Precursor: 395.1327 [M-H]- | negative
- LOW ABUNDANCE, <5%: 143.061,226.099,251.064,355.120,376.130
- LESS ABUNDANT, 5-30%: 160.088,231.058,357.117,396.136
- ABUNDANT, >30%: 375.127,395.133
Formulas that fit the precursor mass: C21H18F2N4O2 (+0.5 ppm), C11H25ClF3N6O2P (-4.4 ppm), C12H21F5N4O5 (-8.2 ppm); 149 CHNOPSFCl formulas within 10 ppm. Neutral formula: C21H18F2N4O2. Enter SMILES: c12ccccc1[nH]c(C(C)NC(=O)CCc1ncc(-c3c(F)cccc3F)o1)n2. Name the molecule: N-[1-(1H-1,3-benzodiazol-2-yl)ethyl]-3-[5-(2,6-difluorophenyl)-1,3-oxazol-2-yl]propanamide. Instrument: Bruker timsTOF Pro 2. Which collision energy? 20 eV. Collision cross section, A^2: 183.0.
